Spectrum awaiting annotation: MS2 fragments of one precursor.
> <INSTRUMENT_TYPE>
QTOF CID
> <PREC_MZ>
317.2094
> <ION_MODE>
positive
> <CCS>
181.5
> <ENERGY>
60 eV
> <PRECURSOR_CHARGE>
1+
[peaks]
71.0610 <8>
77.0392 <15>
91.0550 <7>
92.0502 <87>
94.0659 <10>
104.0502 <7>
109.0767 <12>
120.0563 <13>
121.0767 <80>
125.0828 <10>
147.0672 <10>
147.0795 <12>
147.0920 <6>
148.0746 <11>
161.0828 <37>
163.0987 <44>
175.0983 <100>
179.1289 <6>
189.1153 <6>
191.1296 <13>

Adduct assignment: [M+H]+
MolecularFormula: C16H24N6O
functional_groups: alcohol, aniline nitrogen, pyridine
Compound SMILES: Cc1ccnc(NCC2CC(c3nnc(N(C)C)[nH]3)CC2O)c1
